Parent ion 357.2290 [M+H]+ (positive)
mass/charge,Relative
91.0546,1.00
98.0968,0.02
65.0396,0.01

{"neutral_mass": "356.2212", "formula": "C20H28N4O2", "precursor_ion": "C20H29N4O2+", "fragments": "91.0546 C7H7+", "diagnostic_ions": "91.0546 = benzyl/tropylium", "smiles": "C(Cc1nccn1Cc1ccccc1)NC(=O)N1CCCC(OC)CC1", "instrument": "Bruker timsTOF Pro 2", "collision_energy": "60 eV", "ccs": "189.3"}
